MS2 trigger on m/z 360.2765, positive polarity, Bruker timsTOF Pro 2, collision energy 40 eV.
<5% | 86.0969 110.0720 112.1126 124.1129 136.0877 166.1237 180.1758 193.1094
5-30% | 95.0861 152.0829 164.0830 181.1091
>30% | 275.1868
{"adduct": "[M+H]+", "formula": "C20H33N5O", "smiles": "C1CC(C(=O)NCC2(N3CCCCC3)CCCCC2)Cn2c(C)nnc21"}
